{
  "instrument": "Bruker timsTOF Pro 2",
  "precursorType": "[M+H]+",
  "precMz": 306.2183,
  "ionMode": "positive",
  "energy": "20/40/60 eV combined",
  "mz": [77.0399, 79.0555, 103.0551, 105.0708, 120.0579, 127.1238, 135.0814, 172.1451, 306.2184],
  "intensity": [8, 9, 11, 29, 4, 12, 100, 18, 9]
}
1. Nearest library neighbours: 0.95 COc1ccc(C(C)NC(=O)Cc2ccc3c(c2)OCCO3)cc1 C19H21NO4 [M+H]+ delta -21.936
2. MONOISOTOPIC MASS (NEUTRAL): 305.2103
3. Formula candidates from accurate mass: C17H27N3O2 (+2.3 ppm), C12H28ClN7 (+5.1 ppm), C12H25F2N7 (-9.6 ppm); 9 CHNOPSFCl formulas within 10 ppm
4. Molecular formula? C17H27N3O2
5. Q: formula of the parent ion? C17H28N3O2+
6. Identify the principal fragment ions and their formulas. 172.1451 C8H18N3O+; 135.0814 C9H11O+; 105.0708 C8H9+
7. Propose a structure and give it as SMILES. CCC(C(N)=O)N1CCN(C(C)c2ccccc2OC)CC1
